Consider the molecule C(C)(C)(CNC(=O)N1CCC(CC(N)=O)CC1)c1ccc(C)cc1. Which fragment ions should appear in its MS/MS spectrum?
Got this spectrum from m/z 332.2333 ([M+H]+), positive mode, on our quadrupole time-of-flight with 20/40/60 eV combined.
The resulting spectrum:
mz:82.0664 ab:58 C5H8N+;
mz:105.0710 ab:13;
mz:126.0922 ab:100 C7H12NO+;
mz:143.1185 ab:93 C7H15N2O+;
mz:152.0714 ab:13 C8H10NO2+;
mz:169.0978 ab:38 C8H13N2O2+;
mz:332.2338 ab:75 C19H30N3O2+
